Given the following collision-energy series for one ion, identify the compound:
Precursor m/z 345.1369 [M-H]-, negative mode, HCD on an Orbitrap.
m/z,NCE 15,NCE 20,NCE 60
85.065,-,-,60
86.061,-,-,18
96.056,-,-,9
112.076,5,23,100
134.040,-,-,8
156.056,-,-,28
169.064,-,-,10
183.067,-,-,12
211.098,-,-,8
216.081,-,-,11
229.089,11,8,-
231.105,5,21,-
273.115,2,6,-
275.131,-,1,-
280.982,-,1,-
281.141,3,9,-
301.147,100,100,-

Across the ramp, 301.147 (C16H18FN4O-) is the base peak at the low end and 112.076 (C6H10NO-) at the high end.
Molecular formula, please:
C17H19FN4O3
Report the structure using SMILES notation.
CC(C)(C(=O)O)C(=O)N1CCn2c(Cc3ccccc3F)nnc2C1
